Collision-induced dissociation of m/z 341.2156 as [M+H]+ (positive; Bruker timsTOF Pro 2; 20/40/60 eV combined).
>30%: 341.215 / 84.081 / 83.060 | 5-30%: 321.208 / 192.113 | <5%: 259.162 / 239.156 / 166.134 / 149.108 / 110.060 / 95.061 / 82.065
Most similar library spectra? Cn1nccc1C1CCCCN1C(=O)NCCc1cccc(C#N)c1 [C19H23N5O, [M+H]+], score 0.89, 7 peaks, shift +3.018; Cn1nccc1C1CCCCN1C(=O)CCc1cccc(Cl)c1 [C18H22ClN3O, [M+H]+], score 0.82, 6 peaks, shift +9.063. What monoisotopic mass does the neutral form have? 340.2075. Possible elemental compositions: C17H26F2N4O (+2.5 ppm), C14H33ClN4OS (+5.8 ppm), C16H30F2O5 (+6.4 ppm), C10H23F3N10 (+7.0 ppm), C12H29FN6O2S (+7.8 ppm); 26 CHNOPSFCl formulas within 10 ppm. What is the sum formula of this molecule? C17H26F2N4O. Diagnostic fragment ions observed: 84.081 = tetrahydropyridinium (piperidine type). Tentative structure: Cn1nccc1C1CCCCN1C(=O)NCC1CCC(F)(F)CC1.
